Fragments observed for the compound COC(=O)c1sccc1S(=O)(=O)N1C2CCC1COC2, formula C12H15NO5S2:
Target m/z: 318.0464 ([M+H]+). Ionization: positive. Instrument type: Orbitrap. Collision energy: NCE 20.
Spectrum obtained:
strong (>30%): 286.020 [C11H12NO4S2+]
medium (5-30%): 79.054 [C6H7+] 97.064 [C6H9O+] 204.962 [C6H5O4S2+] 318.046 [C12H16NO5S2+]
weak (<5%): 96.080 [C6H10N+] 189.962 [C5H4NO3S2+] 222.973
